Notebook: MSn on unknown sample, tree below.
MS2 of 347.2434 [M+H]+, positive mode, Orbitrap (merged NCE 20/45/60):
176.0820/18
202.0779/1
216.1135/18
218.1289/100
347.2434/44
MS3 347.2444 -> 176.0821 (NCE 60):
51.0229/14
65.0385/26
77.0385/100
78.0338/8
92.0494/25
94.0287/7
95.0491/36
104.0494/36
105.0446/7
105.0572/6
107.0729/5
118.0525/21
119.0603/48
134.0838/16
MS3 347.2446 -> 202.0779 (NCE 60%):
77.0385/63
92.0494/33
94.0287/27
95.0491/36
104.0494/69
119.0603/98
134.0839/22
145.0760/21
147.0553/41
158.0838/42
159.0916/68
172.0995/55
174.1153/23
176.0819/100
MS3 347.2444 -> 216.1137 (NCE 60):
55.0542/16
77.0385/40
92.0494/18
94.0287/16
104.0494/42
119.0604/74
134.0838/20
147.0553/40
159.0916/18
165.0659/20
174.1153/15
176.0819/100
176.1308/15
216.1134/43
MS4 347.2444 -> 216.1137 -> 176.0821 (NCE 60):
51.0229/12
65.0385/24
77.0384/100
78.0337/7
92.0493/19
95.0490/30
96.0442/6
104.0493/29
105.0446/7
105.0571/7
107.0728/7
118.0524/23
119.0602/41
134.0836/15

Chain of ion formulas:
C19H31N4O2+ -(C10H21NO)-> C9H10N3O+
C19H31N4O2+ -(C7H17NO)-> C12H14N3O+ -(C3H4)-> C9H10N3O+
{"formula": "C19H30N4O2", "smiles": "CCC1(C)CN(C(=O)NCc2cc(C)nc(N3CCCC3)c2)CCO1"}
